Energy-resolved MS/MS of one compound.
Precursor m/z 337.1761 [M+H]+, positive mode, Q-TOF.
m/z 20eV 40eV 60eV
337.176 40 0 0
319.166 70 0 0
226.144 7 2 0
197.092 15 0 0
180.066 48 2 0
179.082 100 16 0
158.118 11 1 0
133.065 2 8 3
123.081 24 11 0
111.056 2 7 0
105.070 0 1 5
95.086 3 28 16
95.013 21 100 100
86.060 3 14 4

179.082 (C9H11N2O2+) rules the low-energy spectrum, and 95.013 (C5H3O2+) rules the high-energy one.
Fragments	319.166 C17H23N2O4+, 197.092 C9H13N2O3+, 180.066 C9H10NO3+, 179.082 C9H11N2O2+, 158.118 C8H16NO2+, 123.081 C8H11O+, 95.086 C7H11+, 95.013 C5H3O2+
Formula	C17H24N2O5
Smiles	O=C(CCCNC(=O)c1ccco1)NC1CCCCCC1C(=O)O
Name	2-{4-[(furan-2-yl)formamido]butanamido}cycloheptane-1-carboxylic acid
